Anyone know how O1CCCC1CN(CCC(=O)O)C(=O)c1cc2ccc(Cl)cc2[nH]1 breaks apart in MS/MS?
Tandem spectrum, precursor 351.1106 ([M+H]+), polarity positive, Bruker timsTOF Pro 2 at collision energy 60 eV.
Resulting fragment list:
70.067 (4, C4H8N+), 85.066 (5, C5H9O+), 96.082 (4, C6H10N+), 114.092 (13, C6H12NO+), 123.000 (100), 150.012 (72, C8H5ClN+), 178.006 (57, C9H5ClNO+)
CCS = 183.7
